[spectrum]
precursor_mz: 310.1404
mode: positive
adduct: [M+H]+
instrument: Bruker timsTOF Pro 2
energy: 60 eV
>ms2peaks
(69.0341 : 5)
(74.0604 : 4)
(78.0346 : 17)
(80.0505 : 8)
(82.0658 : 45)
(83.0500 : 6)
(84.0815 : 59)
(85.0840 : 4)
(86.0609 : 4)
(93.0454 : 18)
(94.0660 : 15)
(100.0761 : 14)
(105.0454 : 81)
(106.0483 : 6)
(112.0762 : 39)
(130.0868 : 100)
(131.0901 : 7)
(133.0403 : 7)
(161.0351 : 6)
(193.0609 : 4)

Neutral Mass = 309.1325
Precursor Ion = C14H20N3O5+
Fragments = 130.0868 C6H12NO2+; 105.0454 C6H5N2+; 84.0815 C5H10N+
Diagnostic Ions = 84.0815 = tetrahydropyridinium (piperidine type)
Formula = C14H19N3O5
Rdbe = 7
Groups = ester; amide; alcohol; methoxy; tertiary amine; pyridine; piperidine
Name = methyl 6-{2-[(3R,5S)-3,5-dihydroxypiperidin-1-yl]acetamido}pyridine-2-carboxylate
Smiles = COC(=O)c1cccc(NC(=O)CN2CC(O)CC(O)C2)n1
